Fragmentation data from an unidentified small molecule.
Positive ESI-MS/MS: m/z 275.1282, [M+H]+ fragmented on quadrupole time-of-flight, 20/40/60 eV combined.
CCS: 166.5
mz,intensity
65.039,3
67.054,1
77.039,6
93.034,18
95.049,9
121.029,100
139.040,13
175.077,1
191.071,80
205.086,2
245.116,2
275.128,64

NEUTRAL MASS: 274.1205
FORMULA: C16H18O4
SMILES: C#CCCOC(=O)c1ccc(OC2CCOCC2)cc1
